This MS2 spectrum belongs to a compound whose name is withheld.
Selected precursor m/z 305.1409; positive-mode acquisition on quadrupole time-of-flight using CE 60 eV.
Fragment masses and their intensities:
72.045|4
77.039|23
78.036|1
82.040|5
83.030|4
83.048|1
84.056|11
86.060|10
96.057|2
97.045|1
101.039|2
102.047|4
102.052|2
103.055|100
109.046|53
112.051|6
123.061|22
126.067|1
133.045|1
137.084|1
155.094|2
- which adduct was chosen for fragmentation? [M+H]+
- Give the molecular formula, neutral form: C15H17FN4O2
- Candidate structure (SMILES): O=C(CCc1ccccc1F)N1CCOC(c2nc[nH]n2)C1
